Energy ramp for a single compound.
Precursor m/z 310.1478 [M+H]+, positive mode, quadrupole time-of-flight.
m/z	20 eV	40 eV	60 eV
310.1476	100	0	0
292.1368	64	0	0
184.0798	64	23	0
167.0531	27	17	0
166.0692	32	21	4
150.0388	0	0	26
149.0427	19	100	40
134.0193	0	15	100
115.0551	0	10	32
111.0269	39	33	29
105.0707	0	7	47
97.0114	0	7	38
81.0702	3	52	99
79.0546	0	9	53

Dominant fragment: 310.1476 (C16H24NO3S+) at low energy, 134.0193 (C8H6S+) at high energy.
- Top-ranked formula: C16H23NO3S
- Inferred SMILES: CC1(CNC(=O)C2(O)CCCCC2)OCCc2sccc21
